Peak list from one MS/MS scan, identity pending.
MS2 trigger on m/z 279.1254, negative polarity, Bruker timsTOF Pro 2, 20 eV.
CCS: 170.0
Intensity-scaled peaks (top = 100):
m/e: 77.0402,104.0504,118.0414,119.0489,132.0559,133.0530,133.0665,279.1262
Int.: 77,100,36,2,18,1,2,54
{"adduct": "[M-H]-", "formula": "C16H16N4O", "groups": "amide; benzene ring", "smiles": "Cc1ccc(CNC(=O)Cn2nnc3ccccc32)cc1"}
